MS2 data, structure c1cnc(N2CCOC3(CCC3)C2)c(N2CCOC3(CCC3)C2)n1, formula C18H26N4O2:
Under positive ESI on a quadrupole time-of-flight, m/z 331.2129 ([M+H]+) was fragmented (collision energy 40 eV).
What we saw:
mz,intensity
303.1817,100
203.0932,96
163.0981,95
135.0673,73
178.0945,65
331.2133,64
219.1244,60
CCS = 178.6
